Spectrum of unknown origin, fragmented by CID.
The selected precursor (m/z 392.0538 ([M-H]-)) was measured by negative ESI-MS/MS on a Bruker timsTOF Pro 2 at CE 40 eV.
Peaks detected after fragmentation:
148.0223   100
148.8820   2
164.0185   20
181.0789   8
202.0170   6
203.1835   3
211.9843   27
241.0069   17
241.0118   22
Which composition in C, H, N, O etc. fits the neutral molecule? C17H16FN3O3S2
SMILES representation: Cc1nc2ccc(S(=O)(=O)N(C)CC(=O)Nc3ccc(F)cc3)cc2s1
